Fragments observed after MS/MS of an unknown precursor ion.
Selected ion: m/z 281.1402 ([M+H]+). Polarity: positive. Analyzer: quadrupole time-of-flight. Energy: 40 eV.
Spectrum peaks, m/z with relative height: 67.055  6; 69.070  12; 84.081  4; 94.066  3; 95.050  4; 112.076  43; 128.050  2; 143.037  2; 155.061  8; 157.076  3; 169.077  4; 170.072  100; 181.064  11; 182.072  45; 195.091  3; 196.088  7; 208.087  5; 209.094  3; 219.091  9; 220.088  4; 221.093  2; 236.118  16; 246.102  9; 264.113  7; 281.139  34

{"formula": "C16H16N4O", "smiles": "C(#N)c1cnc2ccccc2c1N1CCC(C(N)=O)CC1"}
